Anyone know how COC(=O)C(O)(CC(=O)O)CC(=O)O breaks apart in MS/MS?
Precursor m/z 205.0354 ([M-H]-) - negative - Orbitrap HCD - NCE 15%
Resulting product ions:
87.0084 26 C3H3O3-
111.0084 100 C5H3O3-
143.0346 23 C6H7O4-
173.0086 8 C6H5O6-
205.0346 30 C7H9O7-
